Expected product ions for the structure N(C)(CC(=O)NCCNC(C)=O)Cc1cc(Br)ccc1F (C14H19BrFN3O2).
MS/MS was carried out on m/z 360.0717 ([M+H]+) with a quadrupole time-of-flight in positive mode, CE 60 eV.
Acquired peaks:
107.0295;11%(C7H4F+)  108.0374;35%(C7H5F+)  186.9556;100%(C7H5BrF+)
